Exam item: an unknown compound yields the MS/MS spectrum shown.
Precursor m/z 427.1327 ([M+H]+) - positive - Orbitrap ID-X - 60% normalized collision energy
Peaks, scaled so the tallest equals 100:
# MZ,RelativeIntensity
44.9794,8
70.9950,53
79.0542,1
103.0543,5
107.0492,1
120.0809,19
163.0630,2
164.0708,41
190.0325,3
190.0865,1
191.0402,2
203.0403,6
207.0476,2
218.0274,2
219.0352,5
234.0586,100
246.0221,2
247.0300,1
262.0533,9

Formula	C22H22N2O5S
Smiles	COc1cccc(-c2nc(CC(=O)NC(Cc3ccccc3)C(=O)O)cs2)c1OC
